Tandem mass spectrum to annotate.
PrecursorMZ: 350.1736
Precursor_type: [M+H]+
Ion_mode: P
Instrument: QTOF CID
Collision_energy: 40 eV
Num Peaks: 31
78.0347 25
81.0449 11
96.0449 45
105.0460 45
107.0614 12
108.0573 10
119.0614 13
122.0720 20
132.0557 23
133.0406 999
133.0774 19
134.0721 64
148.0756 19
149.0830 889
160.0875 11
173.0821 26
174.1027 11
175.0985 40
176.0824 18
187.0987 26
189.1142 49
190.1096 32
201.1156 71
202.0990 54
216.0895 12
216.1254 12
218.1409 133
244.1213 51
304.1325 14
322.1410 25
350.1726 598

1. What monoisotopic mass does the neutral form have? 349.1651
2. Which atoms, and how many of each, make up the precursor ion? C18H20N7O+
3. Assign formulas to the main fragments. 244.1213 C12H14N5O+, 218.1409 C11H16N5+, 202.0990 C11H12N3O+, 201.1156 C11H13N4+, 189.1142 C10H13N4+, 149.0830 C7H9N4+, 134.0721 C7H8N3+, 133.0406 C7H5N2O+
4. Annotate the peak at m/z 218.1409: C11H16N5+
5. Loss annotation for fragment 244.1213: C6H6N2
6. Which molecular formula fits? C18H19N7O
7. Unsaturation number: 13
8. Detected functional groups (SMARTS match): amide, aniline nitrogen, nitrile, pyrrolidine, imidazole
9. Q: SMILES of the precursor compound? Cc1cn2nc(NC3CCN(C(=O)c4cc(C#N)cn4C)C3)ccc2n1
